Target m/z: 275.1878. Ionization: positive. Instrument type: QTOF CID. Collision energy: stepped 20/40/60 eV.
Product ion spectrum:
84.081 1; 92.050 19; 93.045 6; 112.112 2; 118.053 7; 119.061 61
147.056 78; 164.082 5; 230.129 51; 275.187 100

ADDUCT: [M+H]+
NEUTRAL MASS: 274.1794
PRECURSOR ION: C15H23N4O+
NEUTRAL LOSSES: C2H7N (dimethylamine or ethylamine) to 230.129
FORMULA: C15H22N4O
RDBE: 7
NAME: 2-cyclopropyl-N-{[1-(dimethylamino)cyclobutyl]methyl}pyrimidine-5-carboxamide
SMILES: n1cc(C(=O)NCC2(N(C)C)CCC2)cnc1C1CC1
